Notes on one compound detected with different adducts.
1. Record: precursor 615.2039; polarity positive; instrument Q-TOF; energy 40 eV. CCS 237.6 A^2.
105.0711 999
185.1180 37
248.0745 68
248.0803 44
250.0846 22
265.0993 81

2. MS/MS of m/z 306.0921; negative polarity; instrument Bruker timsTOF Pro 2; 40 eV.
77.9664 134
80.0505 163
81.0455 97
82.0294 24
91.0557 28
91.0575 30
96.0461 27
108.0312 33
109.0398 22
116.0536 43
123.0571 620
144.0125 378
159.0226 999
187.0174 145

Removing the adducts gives 307.0983 from 615.2039 as [2M+H]+; 307.0994 from 306.0921 as [M-H]-.
1. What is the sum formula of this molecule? C14H17N3O3S
2. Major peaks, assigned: from the [2M+H]+ precursor, 265.0993 C13H17N2O2S+; 248.0745 C13H14NO2S+; 105.0711 C8H9+
3. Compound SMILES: Cc1ccc(CNS(=O)(=O)c2cc(C(N)=O)n(C)c2)cc1
